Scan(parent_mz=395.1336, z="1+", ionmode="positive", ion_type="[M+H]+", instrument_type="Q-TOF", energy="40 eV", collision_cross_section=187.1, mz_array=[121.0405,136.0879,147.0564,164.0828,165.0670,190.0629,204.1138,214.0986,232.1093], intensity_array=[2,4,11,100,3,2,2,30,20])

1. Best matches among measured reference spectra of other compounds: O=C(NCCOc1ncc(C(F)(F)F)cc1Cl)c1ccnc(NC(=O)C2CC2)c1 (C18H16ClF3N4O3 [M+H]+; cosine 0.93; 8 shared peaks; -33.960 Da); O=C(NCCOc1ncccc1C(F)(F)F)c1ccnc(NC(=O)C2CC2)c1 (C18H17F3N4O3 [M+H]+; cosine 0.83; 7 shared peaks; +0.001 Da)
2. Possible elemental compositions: C19H21F2N2O3P (+1.4 ppm), C18H17F3N4O3 (+2.7 ppm), C11H22F4N6OS2 (+7.8 ppm); 164 CHNOPSFCl formulas within 10 ppm
3. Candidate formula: C18H17F3N4O3
4. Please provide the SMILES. O=C(NCCOc1cccc(C(F)(F)F)n1)c1ccnc(NC(=O)C2CC2)c1
